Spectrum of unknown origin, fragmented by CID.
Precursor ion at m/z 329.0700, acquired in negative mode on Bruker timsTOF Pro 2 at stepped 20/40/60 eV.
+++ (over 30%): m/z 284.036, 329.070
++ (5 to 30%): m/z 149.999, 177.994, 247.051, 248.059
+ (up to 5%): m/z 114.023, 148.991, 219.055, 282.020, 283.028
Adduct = [M-H]-
Formula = C17H15ClN2O3
Smiles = O=c1[nH]c(Cc2ccc(OCCO)cc2)nc2ccc(Cl)cc12
